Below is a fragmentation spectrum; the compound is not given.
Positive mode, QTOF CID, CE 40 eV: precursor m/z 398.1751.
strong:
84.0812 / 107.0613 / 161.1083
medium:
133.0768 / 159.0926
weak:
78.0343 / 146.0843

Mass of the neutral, [M+H]+ basis: 398.1751 - 1.0073 = 397.1678 Da
formula_candidates=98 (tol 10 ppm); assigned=C21H24ClN5O; error=+2.2 ppm; rdbe=12
So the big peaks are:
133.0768 C8H9N2+, loss of C13H16ClN3O
107.0613 C6H7N2+, loss of C15H18ClN3O
84.0812 C5H10N+, loss of C16H15ClN4O; tetrahydropyridinium (piperidine type)
78.0343 C5H4N+, loss of C16H21ClN4O
Possible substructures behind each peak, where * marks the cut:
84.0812 *C1CCN(*)CC1
78.0343 *c1ccccn1
Conclusion: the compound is CN(CCc1nc(-c2ccc(Cl)cc2)no1)C1CCN(c2ccccn2)CC1, formula C21H24ClN5O.
